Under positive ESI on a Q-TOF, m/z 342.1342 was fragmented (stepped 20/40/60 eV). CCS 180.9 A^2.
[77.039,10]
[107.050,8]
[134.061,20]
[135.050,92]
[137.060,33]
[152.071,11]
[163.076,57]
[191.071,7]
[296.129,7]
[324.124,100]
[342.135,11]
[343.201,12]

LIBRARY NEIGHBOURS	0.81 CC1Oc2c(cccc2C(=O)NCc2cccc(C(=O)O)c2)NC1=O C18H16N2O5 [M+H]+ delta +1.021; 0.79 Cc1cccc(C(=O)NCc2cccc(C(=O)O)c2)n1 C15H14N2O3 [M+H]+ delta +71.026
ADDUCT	[M+H]+
FORMULA	C19H19NO5
RDBE	11
SMILES	COc1ccc2c(c1)OCC(C(=O)NCc1cccc(C(=O)O)c1)C2
